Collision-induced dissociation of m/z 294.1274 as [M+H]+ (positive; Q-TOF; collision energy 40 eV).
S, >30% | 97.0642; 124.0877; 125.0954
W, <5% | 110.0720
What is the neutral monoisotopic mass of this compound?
293.1198
Formula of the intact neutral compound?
C14H19N3O2S
Which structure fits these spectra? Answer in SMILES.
CCn1c(C)nnc1CS(=O)c1ccc(COC)cc1
Structure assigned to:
4-ethyl-3-{[4-(methoxymethyl)benzenesulfinyl]methyl}-5-methyl-4H-1,2,4-triazole
